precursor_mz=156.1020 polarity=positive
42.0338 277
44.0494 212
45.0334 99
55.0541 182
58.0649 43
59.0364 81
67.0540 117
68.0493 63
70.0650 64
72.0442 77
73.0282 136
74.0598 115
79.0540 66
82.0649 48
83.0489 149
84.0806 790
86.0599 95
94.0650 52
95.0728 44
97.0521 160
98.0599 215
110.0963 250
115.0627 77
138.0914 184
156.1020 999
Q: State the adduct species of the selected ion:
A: [M+H]+
Q: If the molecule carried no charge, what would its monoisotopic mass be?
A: 155.0946
Q: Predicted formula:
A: C8H13NO2
Q: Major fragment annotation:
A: 110.0963 C7H12N+, 84.0806 C5H10N+, 42.0338 C2H4N+
Q: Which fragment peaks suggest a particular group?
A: 84.0806 = tetrahydropyridinium (piperidine type)
Q: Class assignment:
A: Oxazinanes / Morpholines
Q: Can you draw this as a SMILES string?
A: CN1C2CC(O)CC1C1OC12
Q: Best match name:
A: Scopine
Q: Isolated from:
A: Datura stramonium, Anthocercis myosotidea
Q: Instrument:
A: Orbitrap ID-X
Q: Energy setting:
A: NCE 45
